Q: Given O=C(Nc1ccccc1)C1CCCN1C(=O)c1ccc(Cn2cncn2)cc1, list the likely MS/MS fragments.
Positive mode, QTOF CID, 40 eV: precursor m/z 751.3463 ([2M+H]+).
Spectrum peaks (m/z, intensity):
strong (>30%): 255.1245 283.1188
medium (5-30%): 186.0674
weak (<5%): 256.1350
